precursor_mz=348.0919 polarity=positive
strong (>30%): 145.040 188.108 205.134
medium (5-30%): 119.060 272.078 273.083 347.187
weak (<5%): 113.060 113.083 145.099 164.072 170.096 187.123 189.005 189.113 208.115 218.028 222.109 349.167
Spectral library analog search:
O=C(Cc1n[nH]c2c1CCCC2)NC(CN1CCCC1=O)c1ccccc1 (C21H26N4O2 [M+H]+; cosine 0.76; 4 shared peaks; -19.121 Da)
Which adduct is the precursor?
[M+H]+
Formula:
C14H18FNO6S
Write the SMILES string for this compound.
COc1ccc(S(=O)(=O)NCC2(C(=O)O)CCOCC2)cc1F
Which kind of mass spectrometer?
Bruker timsTOF Pro 2
Collision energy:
20 eV
Collision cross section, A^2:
187.9
